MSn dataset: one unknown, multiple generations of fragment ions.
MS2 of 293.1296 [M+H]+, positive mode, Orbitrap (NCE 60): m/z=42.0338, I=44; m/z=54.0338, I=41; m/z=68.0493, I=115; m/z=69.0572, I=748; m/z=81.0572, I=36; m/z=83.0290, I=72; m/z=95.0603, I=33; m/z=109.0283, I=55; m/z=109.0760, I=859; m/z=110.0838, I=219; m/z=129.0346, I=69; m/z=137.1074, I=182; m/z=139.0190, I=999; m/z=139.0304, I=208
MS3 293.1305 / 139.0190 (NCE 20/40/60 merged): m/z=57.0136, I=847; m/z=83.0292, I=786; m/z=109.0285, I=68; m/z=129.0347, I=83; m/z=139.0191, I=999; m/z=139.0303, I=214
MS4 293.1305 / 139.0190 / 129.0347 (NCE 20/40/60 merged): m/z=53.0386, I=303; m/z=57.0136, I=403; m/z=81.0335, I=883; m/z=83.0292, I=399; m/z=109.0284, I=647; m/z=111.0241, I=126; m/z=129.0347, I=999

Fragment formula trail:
C15H18FN2O3+, minus C8H14N2O gives C7H4FO2+
Question: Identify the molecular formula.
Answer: C15H17FN2O3
Question: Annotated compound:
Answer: Acoramidis
Question: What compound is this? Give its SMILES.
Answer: Cc1n[nH]c(C)c1CCCOc1cc(C(=O)O)ccc1F
